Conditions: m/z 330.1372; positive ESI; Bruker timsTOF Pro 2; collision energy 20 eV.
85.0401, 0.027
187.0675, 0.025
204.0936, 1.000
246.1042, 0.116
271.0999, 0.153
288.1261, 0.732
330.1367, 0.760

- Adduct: [M+H]+
- Formula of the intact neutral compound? C16H16FN5O2
- Determine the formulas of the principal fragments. 288.1261 C14H15FN5O+, 271.0999 C14H12FN4O+, 246.1042 C13H13FN3O+, 204.0936 C11H11FN3+
- Detected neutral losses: C2H2O (ketene) to 288.1261
- Detected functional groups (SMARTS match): amide; aniline nitrogen; nitrile; benzene ring; pyrrolidine; aryl fluoride
- Report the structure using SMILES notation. CC(=O)NC1(c2nc(C)no2)CCN(c2ccc(C#N)cc2F)C1
